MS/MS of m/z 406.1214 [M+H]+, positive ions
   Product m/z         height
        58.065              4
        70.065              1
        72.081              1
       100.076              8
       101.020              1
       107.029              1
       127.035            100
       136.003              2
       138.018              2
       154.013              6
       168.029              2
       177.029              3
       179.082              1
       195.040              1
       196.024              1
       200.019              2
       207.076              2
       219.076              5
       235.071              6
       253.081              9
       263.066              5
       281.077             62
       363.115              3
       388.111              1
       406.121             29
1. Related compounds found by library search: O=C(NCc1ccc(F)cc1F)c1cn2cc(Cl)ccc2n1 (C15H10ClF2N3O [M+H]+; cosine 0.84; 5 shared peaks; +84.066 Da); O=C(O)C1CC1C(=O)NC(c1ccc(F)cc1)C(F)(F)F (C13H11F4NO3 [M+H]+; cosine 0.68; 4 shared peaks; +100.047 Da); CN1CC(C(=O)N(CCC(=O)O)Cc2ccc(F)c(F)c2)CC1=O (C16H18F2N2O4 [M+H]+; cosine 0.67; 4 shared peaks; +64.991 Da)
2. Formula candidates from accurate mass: C25H15F4N (+0.2 ppm), C19H17F2N3O5 (+1.2 ppm), C19H20FN3O4S (-4.3 ppm); 86 CHNOPSFCl formulas within 5 ppm
3. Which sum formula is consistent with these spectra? C19H17F2N3O5
4. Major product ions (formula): 235.071 C11H11N2O4+, 219.076 C11H11N2O3+, 100.076 C5H10NO+
5. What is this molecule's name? Cabotegravir
6. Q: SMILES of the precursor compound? CC1COC2Cn3cc(C(=O)NCc4ccc(F)cc4F)c(=O)c(O)c3C(=O)N12
7. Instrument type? Orbitrap ID-X
8. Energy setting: NCE 20/30/60 merged
